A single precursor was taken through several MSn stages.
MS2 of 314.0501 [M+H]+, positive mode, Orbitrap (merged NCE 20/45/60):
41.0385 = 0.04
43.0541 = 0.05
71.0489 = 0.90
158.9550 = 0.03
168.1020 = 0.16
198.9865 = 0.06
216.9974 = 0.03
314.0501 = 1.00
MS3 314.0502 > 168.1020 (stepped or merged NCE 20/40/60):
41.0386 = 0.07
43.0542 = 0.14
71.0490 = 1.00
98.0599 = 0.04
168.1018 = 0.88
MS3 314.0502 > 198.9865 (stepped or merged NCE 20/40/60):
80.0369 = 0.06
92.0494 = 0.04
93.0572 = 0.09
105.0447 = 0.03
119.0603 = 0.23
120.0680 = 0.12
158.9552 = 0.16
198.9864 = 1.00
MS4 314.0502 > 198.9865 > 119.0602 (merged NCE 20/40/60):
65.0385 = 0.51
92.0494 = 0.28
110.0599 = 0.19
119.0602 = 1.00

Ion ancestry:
C12H17BrN3O2+ -(C3H3BrN2)-> C9H14NO2+
C12H17BrN3O2+ -(C5H9NO2)-> C7H8BrN2+ -(BrH)-> C7H7N2+
Formula	C12H16BrN3O2
Name	4-bromo-1-{[1-(oxolane-2-carbonyl)azetidin-3-yl]methyl}-1H-pyrazole
Smiles	O=C(C1CCCO1)N1CC(Cn2cc(Br)cn2)C1
